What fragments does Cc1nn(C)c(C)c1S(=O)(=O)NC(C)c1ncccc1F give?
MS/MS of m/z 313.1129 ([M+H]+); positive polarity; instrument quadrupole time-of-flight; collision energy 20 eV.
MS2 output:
mz,intensity,formula
111.092,100,C6H11N2+
124.056,45,C7H7FN+
173.038,46,C6H9N2O2S+
190.065,6,C6H12N3O2S+
203.029,67,C7H8FN2O2S+
313.113,5,C13H18FN4O2S+
